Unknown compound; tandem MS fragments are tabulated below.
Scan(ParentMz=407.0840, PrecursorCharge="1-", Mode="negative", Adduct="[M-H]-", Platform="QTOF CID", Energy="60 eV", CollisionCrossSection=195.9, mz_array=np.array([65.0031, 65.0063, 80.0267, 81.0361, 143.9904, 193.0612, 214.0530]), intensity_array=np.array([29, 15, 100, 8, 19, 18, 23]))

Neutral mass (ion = [M-H]-): 407.0840 + 1.0073 = 408.0913 Da.
Accurate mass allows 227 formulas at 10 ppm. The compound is C19H21ClN2O4S (+0.5 ppm, 10 rings plus double bonds).
Main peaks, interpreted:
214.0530 C9H12NO3S-, loss of C10H8ClNO
81.0361 C5H5O-, loss of C14H15ClN2O3S
65.0031 C4HO-, loss of C15H19ClN2O3S
Parts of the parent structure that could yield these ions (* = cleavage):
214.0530 *c1cc(S(=O)(=O)N2CCCC2)c(C)o1
81.0361 *c1cc(*)c(C)o1
Note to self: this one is Cc1oc(C(=O)NC2CC2c2cccc(Cl)c2)cc1S(=O)(=O)N1CCCC1, C19H21ClN2O4S.
